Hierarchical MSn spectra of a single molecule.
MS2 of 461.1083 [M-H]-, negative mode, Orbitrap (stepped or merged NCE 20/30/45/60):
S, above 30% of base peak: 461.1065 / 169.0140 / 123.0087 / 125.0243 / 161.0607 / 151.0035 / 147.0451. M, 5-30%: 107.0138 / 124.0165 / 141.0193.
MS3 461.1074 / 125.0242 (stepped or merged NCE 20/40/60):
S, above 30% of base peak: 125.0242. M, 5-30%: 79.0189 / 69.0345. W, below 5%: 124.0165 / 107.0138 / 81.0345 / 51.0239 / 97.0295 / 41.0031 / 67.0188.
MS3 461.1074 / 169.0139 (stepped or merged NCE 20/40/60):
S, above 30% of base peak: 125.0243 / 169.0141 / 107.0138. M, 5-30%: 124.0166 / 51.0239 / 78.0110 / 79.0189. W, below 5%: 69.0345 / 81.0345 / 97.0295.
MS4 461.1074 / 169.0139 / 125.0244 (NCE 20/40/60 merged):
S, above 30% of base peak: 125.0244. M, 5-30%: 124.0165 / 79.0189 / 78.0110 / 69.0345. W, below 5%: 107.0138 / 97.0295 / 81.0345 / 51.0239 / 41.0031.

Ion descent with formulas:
C22H21O11-, minus C16H16O8 gives C6H5O3-
C22H21O11-, minus C15H16O6 gives C7H5O5-, minus CO2 gives C6H5O3-
{"formula": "C22H22O11", "class": "Phenylpropanoids and polyketides > Tannins", "smiles": "O=C(C=Cc1ccccc1)OCC1OC(OC(=O)c2cc(O)c(O)c(O)c2)C(O)C(O)C1O", "name": "1-O-Galloyl-6-O-cinnamoylglucose"}
